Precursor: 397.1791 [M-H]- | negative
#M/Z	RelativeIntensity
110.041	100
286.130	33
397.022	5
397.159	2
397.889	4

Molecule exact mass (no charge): 398.1867
Formulas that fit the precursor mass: C20H23FN6O2 (-0.7 ppm), C16H32Cl2N4O3 (+3.1 ppm), C21H32FO2PS (+4.8 ppm); 95 CHNOPSFCl formulas within 10 ppm
Formula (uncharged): C20H23FN6O2
Give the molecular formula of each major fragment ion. 286.130 C14H16N5O2-; 110.041 C6H5FN-
From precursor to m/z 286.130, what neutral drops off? C6H6FN
What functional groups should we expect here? tertiary amine; urea; benzene ring; pyrrolidine; pyrazole; aryl fluoride
Putative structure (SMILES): Cc1c(-c2cc(CN3CCC(NC(=O)Nc4ccc(F)cc4)C3)on2)cnn1C
Which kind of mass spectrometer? Bruker timsTOF Pro 2
Which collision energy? 20 eV
Collision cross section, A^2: 192.9
